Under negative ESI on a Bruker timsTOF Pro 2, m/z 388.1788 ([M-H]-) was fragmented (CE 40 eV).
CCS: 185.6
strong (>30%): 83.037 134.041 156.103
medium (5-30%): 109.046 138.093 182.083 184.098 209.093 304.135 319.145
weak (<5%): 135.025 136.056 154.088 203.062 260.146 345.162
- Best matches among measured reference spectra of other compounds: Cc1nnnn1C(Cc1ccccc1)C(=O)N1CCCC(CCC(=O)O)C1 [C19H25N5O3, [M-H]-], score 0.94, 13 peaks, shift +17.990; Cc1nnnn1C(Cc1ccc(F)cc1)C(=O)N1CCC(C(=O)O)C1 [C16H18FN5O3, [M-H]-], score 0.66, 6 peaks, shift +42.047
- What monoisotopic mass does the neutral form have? 389.1863
- Formula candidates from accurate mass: C19H24FN5O3 (-0.6 ppm), C13H30Cl2FN7O (-3.1 ppm), C14H27N7O4S (+4.0 ppm), C12H29F2N7OS2 (+4.5 ppm), C13H26F3N5O5 (-6.5 ppm); 76 CHNOPSFCl formulas within 10 ppm
- Which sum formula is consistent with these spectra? C19H24FN5O3
- List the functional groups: carboxylic acid, amide, benzene ring, piperidine, aryl fluoride
- Putative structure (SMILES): Cc1nnnn1C(Cc1ccc(F)cc1)C(=O)N1CCCC(CCC(=O)O)C1
